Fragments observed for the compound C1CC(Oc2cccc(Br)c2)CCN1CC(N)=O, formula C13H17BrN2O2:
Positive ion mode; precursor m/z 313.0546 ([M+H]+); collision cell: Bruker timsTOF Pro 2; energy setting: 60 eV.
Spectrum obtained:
strong (>30%): 96.081 [C6H10N+] 104.062 [C8H8+] 131.050 [C9H7O+] 145.065 [C10H9O+] 146.073 [C10H10O+] 154.950 [C6H4Br+]
medium (5-30%): 68.050 [C4H6N+] 77.039 [C6H5+] 78.046 [C6H6+] 81.057 [C5H7N+] 82.065 [C5H8N+] 84.081 [C5H10N+] 98.096 [C6H12N+] 107.049 [C7H7O+] 118.041 [C8H6O+]
CCS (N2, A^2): 169.7
